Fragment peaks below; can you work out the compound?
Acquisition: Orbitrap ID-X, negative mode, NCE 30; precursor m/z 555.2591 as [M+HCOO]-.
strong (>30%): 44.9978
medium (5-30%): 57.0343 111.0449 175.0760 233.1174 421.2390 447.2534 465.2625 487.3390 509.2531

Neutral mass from [M+HCOO]-: 555.2591 - 44.9982 = 510.2609 Da.
Of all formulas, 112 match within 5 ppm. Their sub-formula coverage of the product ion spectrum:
C25H39ClN4O5 0.0 ppm, 96%
C21H35ClF4N8 -0.1 ppm, 96%
C30H38O7 -1.7 ppm, 96%
Tied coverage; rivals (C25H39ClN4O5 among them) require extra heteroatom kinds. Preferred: C30H38O7, -1.7 ppm, RDBE 12.
Fragment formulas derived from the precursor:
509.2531 C30H37O7-, loss of formic acid from the adduct (CH2O2)
465.2625 C29H37O5-, loss of C2H2O4
447.2534 C29H35O4-, loss of C2H4O5
421.2390 C27H33O4-, loss of C4H6O5
233.1174 C14H17O3-, loss of C17H22O6
175.0760 C11H11O2-, loss of C20H28O7
111.0449 C6H7O2-, loss of C25H32O7
57.0343 C3H5O-, loss of C28H34O8
44.9978 CHO2-, loss of C30H38O7
Annotation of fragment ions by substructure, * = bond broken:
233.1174 *C1(*)C(=O)OC2CC(C)C(CCC(C)=O)=CCC21
57.0343 *CC(C)=O
Structure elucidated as C=C1C(=O)OC2CC(C)C3(O)C=C(C(C)=O)C4(CC3CC12)C(=O)OC1CC(C)C(CCC(C)=O)=CCC14; its formula is C30H38O7.
Similar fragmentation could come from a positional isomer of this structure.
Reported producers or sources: Xanthium strumarium, Xanthium pungens
